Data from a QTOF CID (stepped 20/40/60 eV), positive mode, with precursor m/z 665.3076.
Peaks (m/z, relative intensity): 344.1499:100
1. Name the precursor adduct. [2M+Na]+
2. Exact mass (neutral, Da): 321.1590
3. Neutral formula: C18H19N5O
